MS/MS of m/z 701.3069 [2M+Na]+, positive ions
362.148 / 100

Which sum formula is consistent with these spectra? C19H21N3O3
What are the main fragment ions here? 362.148 C19H21N3NaO3+
Instrument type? Bruker timsTOF Pro 2
Collision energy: 20 eV
CCS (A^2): 254.9
